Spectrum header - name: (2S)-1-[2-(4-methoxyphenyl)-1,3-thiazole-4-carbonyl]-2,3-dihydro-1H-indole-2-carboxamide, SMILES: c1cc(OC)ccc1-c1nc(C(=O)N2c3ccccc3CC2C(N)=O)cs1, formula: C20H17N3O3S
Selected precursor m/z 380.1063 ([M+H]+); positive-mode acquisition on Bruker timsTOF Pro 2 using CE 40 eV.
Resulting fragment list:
strong (>30%): 218.028
medium (5-30%): 146.061 190.033
weak (<5%): 236.039 133.053
